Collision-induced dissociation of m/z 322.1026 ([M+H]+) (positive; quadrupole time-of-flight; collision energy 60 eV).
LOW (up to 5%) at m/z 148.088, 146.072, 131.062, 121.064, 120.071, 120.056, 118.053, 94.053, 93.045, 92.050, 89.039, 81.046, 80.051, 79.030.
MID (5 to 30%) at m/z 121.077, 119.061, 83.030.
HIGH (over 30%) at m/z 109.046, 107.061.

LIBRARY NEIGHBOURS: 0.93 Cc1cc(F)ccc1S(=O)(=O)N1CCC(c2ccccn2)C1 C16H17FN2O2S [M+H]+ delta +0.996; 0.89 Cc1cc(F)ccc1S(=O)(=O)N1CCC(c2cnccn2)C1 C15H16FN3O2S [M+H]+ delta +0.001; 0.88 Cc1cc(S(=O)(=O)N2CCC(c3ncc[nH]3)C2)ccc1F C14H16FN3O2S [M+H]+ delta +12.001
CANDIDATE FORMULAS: C15H16FN3O2S (+1.9 ppm), C10H19N5O3S2 (+7.4 ppm), C8H21FN3O5PS (+9.2 ppm), C9H17Cl2N9 (-9.6 ppm); 60 CHNOPSFCl formulas within 10 ppm
FORMULA: C15H16FN3O2S
GROUPS: sulfonamide; benzene ring; pyrrolidine; pyrimidine; aryl fluoride
SMILES: Cc1cc(F)ccc1S(=O)(=O)N1CCC(c2ncccn2)C1
